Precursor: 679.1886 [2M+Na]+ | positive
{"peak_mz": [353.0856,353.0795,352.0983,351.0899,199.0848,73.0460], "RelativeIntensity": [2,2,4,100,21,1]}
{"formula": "C16H16N4O2S", "fragments": "199.0848 C10H12N2NaO+", "name": "N,N-dimethyl-3-({[3-(thiophen-2-yl)-1,2,4-oxadiazol-5-yl]methyl}amino)benzamide", "smiles": "CN(C)C(=O)c1cccc(NCc2nc(-c3cccs3)no2)c1", "instrument": "Bruker timsTOF Pro 2", "collision_energy": "40 eV", "ccs": "242.5"}
